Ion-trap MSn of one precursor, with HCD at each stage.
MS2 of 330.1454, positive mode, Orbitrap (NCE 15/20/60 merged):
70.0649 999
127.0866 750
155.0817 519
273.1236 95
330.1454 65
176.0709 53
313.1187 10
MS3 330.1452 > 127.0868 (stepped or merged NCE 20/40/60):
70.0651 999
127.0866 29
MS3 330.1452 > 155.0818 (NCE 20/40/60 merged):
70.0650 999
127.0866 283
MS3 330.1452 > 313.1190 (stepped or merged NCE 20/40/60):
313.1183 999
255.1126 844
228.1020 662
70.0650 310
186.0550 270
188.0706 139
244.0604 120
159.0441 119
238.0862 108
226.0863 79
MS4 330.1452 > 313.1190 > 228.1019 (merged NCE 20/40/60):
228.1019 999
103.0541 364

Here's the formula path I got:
C17H20N3O4+ -(C11H9NO3)-> C6H11N2O+
C17H20N3O4+ -(C10H9NO2)-> C7H11N2O2+
C17H20N3O4+ -(H3N)-> C17H17N2O4+ -(C3H3NO2)-> C14H14NO2+
Adduct	[M+H]+
Formula	C17H19N3O4
Smiles	Cc1cc(=O)oc2cc(NC(=O)C3CCCN3C(=O)CN)ccc12
